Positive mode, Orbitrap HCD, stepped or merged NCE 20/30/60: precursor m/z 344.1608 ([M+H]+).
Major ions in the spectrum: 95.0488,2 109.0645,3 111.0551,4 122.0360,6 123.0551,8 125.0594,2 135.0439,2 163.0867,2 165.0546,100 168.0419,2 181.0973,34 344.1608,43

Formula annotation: C18H21N3O4. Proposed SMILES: COc1ccc(C(=O)N2CC(Cn3nc(C)ccc3=O)C2)c(OC)c1.
